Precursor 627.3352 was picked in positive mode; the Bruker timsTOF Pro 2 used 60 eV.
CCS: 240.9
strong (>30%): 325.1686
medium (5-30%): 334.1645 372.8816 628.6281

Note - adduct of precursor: [2M+Na]+
What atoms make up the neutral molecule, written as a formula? C16H22N4O2
DBE: 8
